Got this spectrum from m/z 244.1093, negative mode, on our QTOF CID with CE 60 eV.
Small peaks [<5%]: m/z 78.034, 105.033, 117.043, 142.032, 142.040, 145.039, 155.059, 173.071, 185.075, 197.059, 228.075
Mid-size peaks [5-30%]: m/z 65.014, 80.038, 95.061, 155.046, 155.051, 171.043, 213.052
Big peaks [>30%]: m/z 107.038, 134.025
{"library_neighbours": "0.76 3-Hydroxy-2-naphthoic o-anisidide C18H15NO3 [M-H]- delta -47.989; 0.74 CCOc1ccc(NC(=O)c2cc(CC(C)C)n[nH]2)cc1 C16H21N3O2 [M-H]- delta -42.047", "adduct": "[M-H]-", "neutral_mass": "245.1164", "formula": "C13H15N3O2", "fragments": "213.052 C11H7N3O2-, 155.046 C9H5N3-, 134.025 C7H4NO2-, 107.038 C6H5NO-, 95.061 C5H7N2-, 80.038 C4H4N2-, 78.034 C5H4N-, 65.014 C3HN2-", "rdbe": "8", "smiles": "CCc1cc(C(=O)Nc2ccccc2OC)[nH]n1"}
